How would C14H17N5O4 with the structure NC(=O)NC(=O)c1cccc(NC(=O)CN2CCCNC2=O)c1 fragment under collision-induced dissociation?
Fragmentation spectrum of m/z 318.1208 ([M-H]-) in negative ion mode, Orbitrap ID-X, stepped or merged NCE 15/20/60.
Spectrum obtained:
{"ions": [[41.9981, 415], [135.0558, 114], [139.0507, 30], [161.0350, 168], [275.1143, 1000], [301.0936, 71], [318.1184, 97]]}
